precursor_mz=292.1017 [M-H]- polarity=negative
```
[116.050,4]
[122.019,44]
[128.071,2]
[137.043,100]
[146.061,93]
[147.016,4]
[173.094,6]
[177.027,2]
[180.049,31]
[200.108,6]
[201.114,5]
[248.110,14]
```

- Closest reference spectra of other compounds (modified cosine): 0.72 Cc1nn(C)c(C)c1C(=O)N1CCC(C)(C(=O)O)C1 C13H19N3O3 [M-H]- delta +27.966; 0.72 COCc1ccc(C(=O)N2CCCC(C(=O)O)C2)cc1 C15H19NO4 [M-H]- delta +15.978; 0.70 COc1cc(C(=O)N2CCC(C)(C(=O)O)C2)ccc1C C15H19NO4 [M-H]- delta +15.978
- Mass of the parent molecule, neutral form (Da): 293.1086
- Formula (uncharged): C15H19NO3S
- Proposed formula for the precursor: C15H18NO3S-
- Note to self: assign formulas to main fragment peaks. 248.110 C14H18NOS-; 180.049 C9H10NOS-; 146.061 C9H8NO-; 137.043 C8H9S-; 122.019 C7H6S-
- Structural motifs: carboxylic acid, amide, thioether, benzene ring, pyrrolidine
- SMILES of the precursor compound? CSCc1ccc(C(=O)N2CCC(C)(C(=O)O)C2)cc1
- Instrument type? Bruker timsTOF Pro 2
- Which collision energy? 40 eV
- Collision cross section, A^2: 178.5
